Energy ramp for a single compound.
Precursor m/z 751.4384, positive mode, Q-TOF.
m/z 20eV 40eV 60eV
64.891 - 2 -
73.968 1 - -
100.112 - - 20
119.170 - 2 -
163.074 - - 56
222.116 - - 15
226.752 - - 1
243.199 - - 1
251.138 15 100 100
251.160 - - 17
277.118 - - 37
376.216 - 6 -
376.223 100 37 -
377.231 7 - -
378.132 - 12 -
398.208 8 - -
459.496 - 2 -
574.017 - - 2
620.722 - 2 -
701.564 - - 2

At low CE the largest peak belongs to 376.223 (C20H30N3O4+); by high CE, 251.138 (C13H19N2O3+) is largest.
{"adduct": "[2M+H]+", "formula": "C20H29N3O4", "smiles": "O=C(CCNC(=O)NC1CCCCC1)NCCc1ccc2c(c1)OCCO2"}
